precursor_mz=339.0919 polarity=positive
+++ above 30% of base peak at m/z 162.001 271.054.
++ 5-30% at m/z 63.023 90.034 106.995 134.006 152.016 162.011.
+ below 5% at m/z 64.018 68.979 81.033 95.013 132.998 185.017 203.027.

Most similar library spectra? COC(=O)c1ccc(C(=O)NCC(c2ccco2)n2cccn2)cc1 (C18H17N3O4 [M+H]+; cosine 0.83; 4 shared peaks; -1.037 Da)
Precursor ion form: [M+H]+
Determine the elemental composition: C17H14N4O2S
What's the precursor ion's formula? C17H15N4O2S+
Enter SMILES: O=C(NCC(c1ccco1)n1cccn1)c1ccc2ncsc2c1
MS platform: Orbitrap ID-X, MSn scans merged into one pseudo-MS2
Energy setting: stepped or merged NCE 15/20/40/60
